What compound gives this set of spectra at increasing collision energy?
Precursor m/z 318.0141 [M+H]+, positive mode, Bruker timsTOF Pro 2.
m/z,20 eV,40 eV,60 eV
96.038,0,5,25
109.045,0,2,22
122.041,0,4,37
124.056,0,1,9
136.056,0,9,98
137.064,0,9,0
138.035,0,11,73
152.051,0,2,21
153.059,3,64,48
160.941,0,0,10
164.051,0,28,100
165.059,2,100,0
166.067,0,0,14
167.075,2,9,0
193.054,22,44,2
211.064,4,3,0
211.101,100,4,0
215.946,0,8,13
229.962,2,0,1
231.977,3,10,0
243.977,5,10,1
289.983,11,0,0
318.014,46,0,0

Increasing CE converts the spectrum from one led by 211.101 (C11H14FNO2+) to one led by 164.051 (C9H7FNO+).
What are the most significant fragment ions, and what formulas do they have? 289.983 C10H10BrFNO3+, 243.977 C9H8BrFNO+, 215.946 C7H4BrFNO+, 211.101 C11H14FNO2+, 193.054 C10H8FNO2+, 166.067 C9H9FNO+, 165.059 C9H8FNO+, 164.051 C9H7FNO+. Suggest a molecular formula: C12H13BrFNO3. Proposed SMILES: CCOCC(=O)N1CCOc2cc(F)c(Br)cc21.
